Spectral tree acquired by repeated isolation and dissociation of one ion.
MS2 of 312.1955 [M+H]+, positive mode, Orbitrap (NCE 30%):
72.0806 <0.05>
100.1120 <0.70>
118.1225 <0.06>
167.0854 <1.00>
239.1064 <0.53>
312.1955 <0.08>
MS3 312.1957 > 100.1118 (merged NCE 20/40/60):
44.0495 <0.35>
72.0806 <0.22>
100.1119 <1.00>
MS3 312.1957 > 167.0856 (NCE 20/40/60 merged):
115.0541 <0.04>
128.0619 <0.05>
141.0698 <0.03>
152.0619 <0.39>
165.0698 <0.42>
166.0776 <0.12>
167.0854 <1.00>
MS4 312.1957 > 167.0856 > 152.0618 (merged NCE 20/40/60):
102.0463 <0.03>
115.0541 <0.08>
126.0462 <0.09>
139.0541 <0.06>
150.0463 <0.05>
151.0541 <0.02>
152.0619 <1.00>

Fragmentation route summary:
C20H26NO2+ -(C14H12O2)-> C6H14N+
C20H26NO2+ -(C7H15NO2)-> C13H11+ -(CH3)-> C12H8+
Formula: C20H25NO2
Smiles: CCN(CC)CCOC(=O)C(c1ccccc1)c1ccccc1
Name: adiphenine
